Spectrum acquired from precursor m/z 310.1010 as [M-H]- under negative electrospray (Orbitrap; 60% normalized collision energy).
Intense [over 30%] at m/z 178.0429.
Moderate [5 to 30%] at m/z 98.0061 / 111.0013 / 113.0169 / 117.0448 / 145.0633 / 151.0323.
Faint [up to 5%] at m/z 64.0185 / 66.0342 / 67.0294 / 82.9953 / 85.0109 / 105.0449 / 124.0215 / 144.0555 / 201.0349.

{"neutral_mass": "311.1092", "formula": "C17H17N3OS", "fragments": "178.0429 C8H8N3S-, 151.0323 C7H7N2S-", "smiles": "Cc1sc(-c2ccn[nH]2)cc1NC(=O)CCc1ccccc1", "name": "N-[2-METHYL-5-(1H-PYRAZOL-5-YL)THIOPHEN-3-YL]-3-PHENYLPROPANAMIDE"}
